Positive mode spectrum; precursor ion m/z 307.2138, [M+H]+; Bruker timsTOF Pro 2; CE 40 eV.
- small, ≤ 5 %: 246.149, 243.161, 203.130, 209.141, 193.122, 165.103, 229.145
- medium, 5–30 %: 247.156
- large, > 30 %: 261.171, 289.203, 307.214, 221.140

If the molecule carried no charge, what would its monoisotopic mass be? 306.2056
Elemental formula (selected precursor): C16H27N4O2+
What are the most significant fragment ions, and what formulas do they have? 289.203 C16H25N4O+, 261.171 C14H21N4O+, 247.156 C13H19N4O+, 243.161 C14H19N4+, 221.140 C11H17N4O+
What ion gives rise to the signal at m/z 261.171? C14H21N4O+
What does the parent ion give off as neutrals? H2O (water) to 289.203
Chemical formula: C16H26N4O2
What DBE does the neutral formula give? 6
What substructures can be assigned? alcohol, aniline nitrogen, piperidine, pyrimidine
Proposed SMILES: CC1CCN(c2cc(N3CCC(C)C(O)C3)ncn2)CC1O
Which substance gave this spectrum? 1-[6-(3-hydroxy-4-methylpiperidin-1-yl)pyrimidin-4-yl]-4-methylpiperidin-3-ol
